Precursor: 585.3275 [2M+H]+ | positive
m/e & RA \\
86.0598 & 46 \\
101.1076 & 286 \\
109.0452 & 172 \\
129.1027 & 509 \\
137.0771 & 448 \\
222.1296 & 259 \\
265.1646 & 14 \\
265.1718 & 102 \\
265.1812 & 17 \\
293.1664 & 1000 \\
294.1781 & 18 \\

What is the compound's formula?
C16H21FN2O2
Groups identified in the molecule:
amide, lactam, benzene ring, aryl fluoride
Q: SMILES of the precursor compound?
CCC(C(=O)N1CCCNC(=O)C1C)c1ccc(F)cc1
Which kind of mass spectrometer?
Bruker timsTOF Pro 2
Energy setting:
20/40/60 eV combined
CCS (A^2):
235.8
